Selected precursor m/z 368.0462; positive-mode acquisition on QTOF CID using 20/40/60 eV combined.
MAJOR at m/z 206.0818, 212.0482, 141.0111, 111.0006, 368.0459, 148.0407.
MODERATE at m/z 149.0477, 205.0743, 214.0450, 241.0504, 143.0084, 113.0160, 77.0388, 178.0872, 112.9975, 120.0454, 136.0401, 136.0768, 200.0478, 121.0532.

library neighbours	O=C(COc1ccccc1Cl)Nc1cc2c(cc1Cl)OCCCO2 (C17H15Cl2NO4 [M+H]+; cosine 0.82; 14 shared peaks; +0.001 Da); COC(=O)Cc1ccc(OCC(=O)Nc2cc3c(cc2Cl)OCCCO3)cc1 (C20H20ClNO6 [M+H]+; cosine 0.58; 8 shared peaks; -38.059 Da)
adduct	[M+H]+
neutral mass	367.0378
formula	C17H15Cl2NO4
fragments	212.0482 C10H11ClNO2+, 206.0818 C11H12NO3+, 148.0407 C8H6NO2+, 141.0111 C7H6ClO+, 111.0006 C6H4Cl+
smiles	c1(Cl)cc2c(cc1NC(=O)COc1ccc(Cl)cc1)OCCCO2
